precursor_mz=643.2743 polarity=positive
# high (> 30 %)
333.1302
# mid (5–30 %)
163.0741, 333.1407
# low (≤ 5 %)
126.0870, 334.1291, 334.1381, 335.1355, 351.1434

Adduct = [2M+Na]+
Formula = C17H18N4O2
Groups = amide, benzene ring, pyridine
Smiles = CCCOc1ccc(C(=O)NCc2nnc3ccccn23)cc1
Name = 4-propoxy-N-({[1,2,4]triazolo[4,3-a]pyridin-3-yl}methyl)benzamide
Instrument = Bruker timsTOF Pro 2
Collision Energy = 20/40/60 eV combined
Ccs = 263.5
